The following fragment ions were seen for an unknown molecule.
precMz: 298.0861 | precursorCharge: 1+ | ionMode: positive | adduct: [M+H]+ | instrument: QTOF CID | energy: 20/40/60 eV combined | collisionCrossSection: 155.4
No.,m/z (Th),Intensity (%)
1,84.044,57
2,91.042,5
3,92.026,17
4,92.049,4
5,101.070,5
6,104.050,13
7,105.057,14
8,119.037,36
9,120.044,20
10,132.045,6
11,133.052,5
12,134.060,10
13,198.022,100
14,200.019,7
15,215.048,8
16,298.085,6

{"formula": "C12H15N3O4S", "smiles": "CS(=O)(=O)Nc1ccccc1C(=O)NC1CNC(=O)C1"}
